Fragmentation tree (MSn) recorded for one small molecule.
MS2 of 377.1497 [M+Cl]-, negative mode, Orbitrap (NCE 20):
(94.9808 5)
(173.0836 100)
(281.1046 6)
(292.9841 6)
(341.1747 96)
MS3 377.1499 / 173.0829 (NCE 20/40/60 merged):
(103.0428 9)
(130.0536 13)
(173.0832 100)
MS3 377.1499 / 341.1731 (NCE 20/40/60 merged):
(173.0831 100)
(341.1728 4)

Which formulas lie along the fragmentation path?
C17H22ClN6O2-, minus C8H13ClN2O2 gives C9H9N4-
C17H22ClN6O2-, minus ClH gives C17H21N6O2-
1. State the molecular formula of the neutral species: C17H22N6O2
2. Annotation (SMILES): Cc1nc(-c2cccc(NC(=O)NC(C)CN3CCCC3=O)c2)n[nH]1
